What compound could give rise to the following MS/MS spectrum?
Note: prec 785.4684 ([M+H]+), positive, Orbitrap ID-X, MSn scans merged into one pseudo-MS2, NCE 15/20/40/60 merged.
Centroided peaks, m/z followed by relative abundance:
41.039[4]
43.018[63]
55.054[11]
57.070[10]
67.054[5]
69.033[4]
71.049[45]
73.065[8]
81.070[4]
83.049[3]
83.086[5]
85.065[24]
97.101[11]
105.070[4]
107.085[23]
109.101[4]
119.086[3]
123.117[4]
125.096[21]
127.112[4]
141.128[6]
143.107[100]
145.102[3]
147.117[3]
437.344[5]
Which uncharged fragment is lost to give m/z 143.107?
C33H54O12
Molecular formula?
C41H68O14
Q: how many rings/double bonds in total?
8
Chemical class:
Steroids and steroid derivatives / Steroidal glycosides
Structure, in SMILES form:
CC(C)(O)C1CCC(C)(C2C(O)CC3(C)C4CC(O)C5C(C)(C)C(OC6OCC(O)C(O)C6OC6OC(CO)C(O)C(O)C6O)CCC56CC46CCC23C)O1
Compound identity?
Astragaloside III
